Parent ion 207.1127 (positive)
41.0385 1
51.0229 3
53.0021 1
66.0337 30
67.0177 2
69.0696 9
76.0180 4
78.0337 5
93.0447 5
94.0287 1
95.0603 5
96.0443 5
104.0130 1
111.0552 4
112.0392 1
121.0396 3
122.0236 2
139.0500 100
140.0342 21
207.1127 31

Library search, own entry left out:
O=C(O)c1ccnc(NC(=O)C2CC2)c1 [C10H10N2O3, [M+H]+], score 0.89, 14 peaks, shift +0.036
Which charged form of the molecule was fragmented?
[M+H]+
So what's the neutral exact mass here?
206.1055
From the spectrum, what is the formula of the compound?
C11H14N2O2
Write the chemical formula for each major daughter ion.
139.0500 C6H7N2O2+, 96.0443 C5H6NO+, 93.0447 C5H5N2+, 78.0337 C5H4N+, 69.0696 C5H9+
Proposed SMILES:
O=C(O)c1ccnc(NC2CCCC2)c1
Title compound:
2-(CYCLOPENTYLAMINO)ISONICOTINIC ACID
MS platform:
Orbitrap ID-X, MSn scans merged into one pseudo-MS2
Which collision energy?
merged NCE 20/30/40/60
